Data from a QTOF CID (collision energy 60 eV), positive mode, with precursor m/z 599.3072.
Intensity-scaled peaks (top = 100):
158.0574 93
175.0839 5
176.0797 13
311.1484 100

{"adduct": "[2M+Na]+", "formula": "C15H20N4O2", "smiles": "Cc1cc(C)n(CC(=O)NCc2c(C)cc(C)[nH]c2=O)n1", "name": "2-(3,5-dimethyl-1H-pyrazol-1-yl)-N-[(4,6-dimethyl-2-oxo-1,2-dihydropyridin-3-yl)methyl]acetamide"}
